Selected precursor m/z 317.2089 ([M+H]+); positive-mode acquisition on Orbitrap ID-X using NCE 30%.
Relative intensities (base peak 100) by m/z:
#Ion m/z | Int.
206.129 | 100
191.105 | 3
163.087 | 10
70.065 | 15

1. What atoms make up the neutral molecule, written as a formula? C16H24N6O
2. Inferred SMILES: CCn1c(C)nnc1CN1CCN(c2cncc(OC)c2)CC1
